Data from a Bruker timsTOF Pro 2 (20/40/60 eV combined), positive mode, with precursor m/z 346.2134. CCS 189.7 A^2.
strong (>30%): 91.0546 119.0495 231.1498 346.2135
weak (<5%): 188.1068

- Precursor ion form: [M+H]+
- Give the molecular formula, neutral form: C19H27N3O3
- Translate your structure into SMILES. Cc1ccccc1C(=O)N1CCN(C(C)C(=O)N2CCOCC2)CC1
